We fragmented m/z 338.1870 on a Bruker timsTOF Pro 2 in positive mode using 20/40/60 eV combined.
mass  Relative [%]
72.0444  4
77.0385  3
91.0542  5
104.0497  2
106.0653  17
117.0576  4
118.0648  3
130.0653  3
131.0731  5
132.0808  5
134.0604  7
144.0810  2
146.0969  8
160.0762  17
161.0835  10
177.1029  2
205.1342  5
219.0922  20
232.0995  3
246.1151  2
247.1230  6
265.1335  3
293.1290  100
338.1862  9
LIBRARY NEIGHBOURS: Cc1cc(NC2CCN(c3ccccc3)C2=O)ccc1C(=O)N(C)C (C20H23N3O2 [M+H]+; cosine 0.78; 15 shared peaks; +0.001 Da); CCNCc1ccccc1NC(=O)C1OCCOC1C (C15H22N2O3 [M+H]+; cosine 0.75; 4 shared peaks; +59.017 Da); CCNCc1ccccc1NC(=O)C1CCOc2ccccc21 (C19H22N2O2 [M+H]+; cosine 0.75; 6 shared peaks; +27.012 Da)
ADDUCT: [M+H]+
CANDIDATE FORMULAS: C12H25ClFN7O (+1.2 ppm), C17H24FN3O3 (-1.3 ppm), C20H23N3O2 (+2.1 ppm), C18H28NO3P (-2.8 ppm), C13H28FN5S2 (+8.0 ppm); 30 CHNOPSFCl formulas within 10 ppm
FORMULA: C20H23N3O2
PRECURSOR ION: C20H24N3O2+
SMILES: Cc1ccc(C(=O)N(C)C)cc1NC1CCN(c2ccccc2)C1=O
